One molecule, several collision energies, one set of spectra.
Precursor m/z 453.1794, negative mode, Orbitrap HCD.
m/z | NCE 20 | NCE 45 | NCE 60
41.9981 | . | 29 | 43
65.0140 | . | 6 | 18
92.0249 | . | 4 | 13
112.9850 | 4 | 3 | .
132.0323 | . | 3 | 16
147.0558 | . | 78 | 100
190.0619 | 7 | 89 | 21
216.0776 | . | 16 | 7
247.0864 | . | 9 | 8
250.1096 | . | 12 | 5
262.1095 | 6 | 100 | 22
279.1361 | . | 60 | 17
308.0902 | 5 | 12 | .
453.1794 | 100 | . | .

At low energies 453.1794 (C24H21N8O2-) dominates the spectrum; 147.0558 (C8H7N2O-) does so at high energies.
Name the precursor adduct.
[M-H]-
Annotated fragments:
279.1361 C15H15N6-, 262.1095 C15H12N5-, 250.1096 C14H12N5-, 216.0776 C11H10N3O2-, 190.0619 C9H8N3O2-, 147.0558 C8H7N2O-, 41.9981 CNO-
So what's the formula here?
C24H22N8O2
Structure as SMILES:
Cn1c(=O)[nH]c2ccc(C(=O)NCCC3CN(c4ncnc5[nH]ncc45)c4ccccc43)cc21
